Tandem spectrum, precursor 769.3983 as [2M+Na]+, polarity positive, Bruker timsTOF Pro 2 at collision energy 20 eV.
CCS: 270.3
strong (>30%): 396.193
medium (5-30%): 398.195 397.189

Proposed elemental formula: C17H31N3O4S. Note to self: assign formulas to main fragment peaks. 396.193 C17H31N3NaO4S+.
